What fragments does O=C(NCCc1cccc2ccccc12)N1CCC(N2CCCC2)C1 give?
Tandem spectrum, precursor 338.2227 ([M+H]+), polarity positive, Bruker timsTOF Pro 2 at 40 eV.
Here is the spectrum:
s, over 30%: 139.087; 167.119 | m, 5 to 30%: 70.065; 82.065; 113.108; 124.113; 141.139; 155.086 | w, up to 5%: 72.081; 84.081; 96.081; 98.060
Collision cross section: 171.7
